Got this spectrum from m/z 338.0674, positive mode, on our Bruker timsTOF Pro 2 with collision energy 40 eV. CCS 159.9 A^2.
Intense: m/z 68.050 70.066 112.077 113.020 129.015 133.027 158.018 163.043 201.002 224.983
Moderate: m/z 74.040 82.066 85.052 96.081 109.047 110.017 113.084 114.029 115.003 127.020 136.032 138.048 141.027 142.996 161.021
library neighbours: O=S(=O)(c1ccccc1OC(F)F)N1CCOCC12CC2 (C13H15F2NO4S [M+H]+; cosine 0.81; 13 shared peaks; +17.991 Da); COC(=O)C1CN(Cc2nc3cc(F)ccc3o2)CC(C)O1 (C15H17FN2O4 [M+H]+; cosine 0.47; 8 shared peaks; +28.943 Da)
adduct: [M+H]+
candidate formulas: C13H14F3NO4S (+1.7 ppm), C13H18Cl2FN3S (+5.6 ppm), C9H17ClFNO9 (+7.5 ppm), C13H20ClNO3S2 (+8.3 ppm); 94 CHNOPSFCl formulas within 10 ppm
formula: C13H14F3NO4S
smiles: c1(OC(F)F)ccc(F)cc1S(=O)(=O)N1CCOCC12CC2
name: 4-[2-(difluoromethoxy)-5-fluorobenzenesulfonyl]-7-oxa-4-azaspiro[2.5]octane
